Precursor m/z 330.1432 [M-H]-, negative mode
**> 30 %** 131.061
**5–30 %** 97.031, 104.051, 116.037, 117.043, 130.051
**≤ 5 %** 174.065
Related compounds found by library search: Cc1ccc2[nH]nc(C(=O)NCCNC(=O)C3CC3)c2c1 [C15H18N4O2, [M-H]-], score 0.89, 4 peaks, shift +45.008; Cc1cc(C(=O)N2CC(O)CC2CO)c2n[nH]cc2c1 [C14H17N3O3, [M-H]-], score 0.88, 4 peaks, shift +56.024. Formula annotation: C17H21N3O4. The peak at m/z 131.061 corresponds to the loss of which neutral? C9H13NO4. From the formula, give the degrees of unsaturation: 9. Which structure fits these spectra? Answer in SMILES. n12ccc(C)cc1nc(C(=O)NCC(C(=O)O)C1CCOCC1)c2. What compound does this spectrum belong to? 3-({7-methylimidazo[1,2-a]pyridin-2-yl}formamido)-2-(oxan-4-yl)propanoic acid. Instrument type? Bruker timsTOF Pro 2. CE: 60 eV. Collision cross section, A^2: 189.3.
